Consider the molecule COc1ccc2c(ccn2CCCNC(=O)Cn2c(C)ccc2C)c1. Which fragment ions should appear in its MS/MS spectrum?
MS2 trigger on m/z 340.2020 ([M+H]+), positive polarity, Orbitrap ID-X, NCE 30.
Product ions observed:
108.081|0.49 = C7H10N+; 136.076|0.02 = C8H10NO+; 162.091|0.27 = C10H12NO+; 165.102|0.09 = C9H13N2O+; 174.092|0.02 = C11H12NO+; 193.134|1.00 = C11H17N2O+; 340.202|0.28 = C20H26N3O2+
